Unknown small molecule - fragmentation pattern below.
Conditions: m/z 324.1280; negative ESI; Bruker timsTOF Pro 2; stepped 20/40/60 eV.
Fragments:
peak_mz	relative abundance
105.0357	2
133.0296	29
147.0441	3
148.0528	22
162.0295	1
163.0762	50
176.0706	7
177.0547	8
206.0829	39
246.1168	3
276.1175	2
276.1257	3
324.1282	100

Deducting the [M-H]- adduct from the precursor gives 324.1280 + 1.0073 = 325.1353 Da.
Elemental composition C16H23NO4S (+1.5 ppm, RDBE 6), picked from 38 formulas within 10 ppm.
Identify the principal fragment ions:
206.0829 C11H12NO3-, loss of C5H10OS
177.0547 C10H9O3-, loss of C6H13NOS
176.0706 C10H10NO2-, loss of C6H12O2S
163.0762 C10H11O2-, loss of C6H11NO2S
148.0528 C9H8O2-, loss of C7H14NO2S
147.0441 C9H7O2-, loss of C7H15NO2S
133.0296 C8H5O2-, loss of C8H17NO2S
Bond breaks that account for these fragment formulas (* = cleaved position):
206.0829 *NC(=O)C1COc2cc(OC)ccc2C1
177.0547 *Oc1ccc2c(c1)OCC(C(*)=O)C2
176.0706 *NC(=O)C1COc2cc(*)ccc2C1
163.0762 *C1COc2cc(OC)ccc2C1
Output: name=N-[4-hydroxy-1-(methylsulfanyl)butan-2-yl]-7-methoxy-3,4-dihydro-2H-1-benzopyran-3-carboxamide; formula=C16H23NO4S; smiles=COc1ccc2c(c1)OCC(C(=O)NC(CCO)CSC)C2
